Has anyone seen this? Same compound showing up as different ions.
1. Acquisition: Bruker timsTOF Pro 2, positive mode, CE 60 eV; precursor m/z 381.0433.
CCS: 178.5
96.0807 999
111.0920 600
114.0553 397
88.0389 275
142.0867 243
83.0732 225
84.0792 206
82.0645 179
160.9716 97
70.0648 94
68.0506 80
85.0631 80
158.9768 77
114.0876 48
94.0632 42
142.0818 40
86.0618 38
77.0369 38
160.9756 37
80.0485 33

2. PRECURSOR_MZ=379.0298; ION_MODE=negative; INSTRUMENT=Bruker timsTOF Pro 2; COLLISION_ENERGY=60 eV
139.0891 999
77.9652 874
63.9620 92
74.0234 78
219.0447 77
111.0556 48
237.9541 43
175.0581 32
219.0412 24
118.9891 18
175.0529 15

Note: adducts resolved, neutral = 380.0360 from 381.0433 as [M+H]+, 380.0371 from 379.0298 as [M-H]-.
Question: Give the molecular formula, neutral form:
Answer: C14H18Cl2N2O4S
Question: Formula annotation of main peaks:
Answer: from the [M-H]- precursor, 219.0447 C7H11N2O4S-, 139.0891 C7H11N2O-, 77.9652 NO2S-, 74.0234 C2H4NO2-, 63.9620 O2S-
Question: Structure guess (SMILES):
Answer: Cc1ccc(Cl)c(S(=O)(=O)NC2CCN(CC(=O)O)CC2)c1Cl
